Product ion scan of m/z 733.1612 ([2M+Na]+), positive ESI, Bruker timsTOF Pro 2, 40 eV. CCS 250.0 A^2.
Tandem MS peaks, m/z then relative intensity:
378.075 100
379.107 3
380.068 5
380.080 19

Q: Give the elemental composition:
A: C16H19Cl2N3O2
